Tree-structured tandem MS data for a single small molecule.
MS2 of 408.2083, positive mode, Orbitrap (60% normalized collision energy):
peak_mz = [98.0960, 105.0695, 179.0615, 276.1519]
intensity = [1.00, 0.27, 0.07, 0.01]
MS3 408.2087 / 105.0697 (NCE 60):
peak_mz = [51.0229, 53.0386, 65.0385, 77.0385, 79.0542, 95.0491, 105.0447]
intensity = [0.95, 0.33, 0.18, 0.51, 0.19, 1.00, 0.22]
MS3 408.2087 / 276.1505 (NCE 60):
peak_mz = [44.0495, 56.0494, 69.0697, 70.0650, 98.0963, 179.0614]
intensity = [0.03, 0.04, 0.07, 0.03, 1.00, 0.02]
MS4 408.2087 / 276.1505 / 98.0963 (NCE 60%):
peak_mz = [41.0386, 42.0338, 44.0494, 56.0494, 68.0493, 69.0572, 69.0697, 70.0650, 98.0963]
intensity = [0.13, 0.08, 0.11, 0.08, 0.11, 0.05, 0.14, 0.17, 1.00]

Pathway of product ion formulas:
C24H27FN3O2+, minus C16H18FN3O2 gives C8H9+
C24H27FN3O2+, minus C9H8O gives C15H19FN3O+, minus C9H7FN2O gives C6H12N+
{"adduct": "[M+H]+", "formula": "C24H26FN3O2", "smiles": "Cc1cccc(CC(=O)N2CCC(Cn3c(C)nc4cc(F)ccc4c3=O)CC2)c1"}
